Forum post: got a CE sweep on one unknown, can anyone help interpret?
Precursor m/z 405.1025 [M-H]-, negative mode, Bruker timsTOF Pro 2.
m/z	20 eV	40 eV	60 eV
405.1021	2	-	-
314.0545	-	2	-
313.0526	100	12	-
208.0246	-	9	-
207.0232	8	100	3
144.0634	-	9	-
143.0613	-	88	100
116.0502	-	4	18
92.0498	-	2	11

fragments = 207.0232 C9H7N2O2S-; 143.0613 C9H7N2-; 92.0498 C6H6N-
formula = C21H18N4O3S
smiles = c1cnccc1COc1ccc(NS(=O)(=O)c2cnn(-c3ccccc3)c2)cc1
